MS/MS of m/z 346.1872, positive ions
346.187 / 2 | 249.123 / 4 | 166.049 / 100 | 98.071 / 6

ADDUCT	[M+H]+
CANDIDATE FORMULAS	C15H25F2N5S (+0.1 ppm), C17H23N5O3 (-0.5 ppm), C14H24FN5O4 (-3.8 ppm); 18 CHNOPSFCl formulas within 5 ppm
FORMULA	C17H23N5O3
RDBE	9
SMILES	CCn1cnnc1C1CCCCN1C(=O)c1ccc(OC)nc1OC
NAME	3-[2-(4-ETHYL-4H-1,2,4-TRIAZOL-3-YL)PIPERIDINE-1-CARBONYL]-2,6-DIMETHOXYPYRIDINE
INSTRUMENT	Orbitrap ID-X
COLLISION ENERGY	NCE 30%
